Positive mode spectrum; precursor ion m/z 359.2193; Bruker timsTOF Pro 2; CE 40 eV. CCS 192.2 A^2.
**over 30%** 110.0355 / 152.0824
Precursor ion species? [M+H]+. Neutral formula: C18H26N6O2. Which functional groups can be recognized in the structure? amide, pyrrolidine, pyrazole. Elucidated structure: CC(C)c1nnc(C23CCC2CCN3C(=O)c2cnn(C(C)C)c2N)o1.
